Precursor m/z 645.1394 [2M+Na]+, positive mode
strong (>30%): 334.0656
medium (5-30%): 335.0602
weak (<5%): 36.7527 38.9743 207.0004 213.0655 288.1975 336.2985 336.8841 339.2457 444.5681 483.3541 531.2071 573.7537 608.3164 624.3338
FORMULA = C13H17N3O2S2
FRAGMENTS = 334.0656 C13H17N3NaO2S2+
INSTRUMENT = Bruker timsTOF Pro 2
COLLISION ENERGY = 20/40/60 eV combined
CCS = 228.8
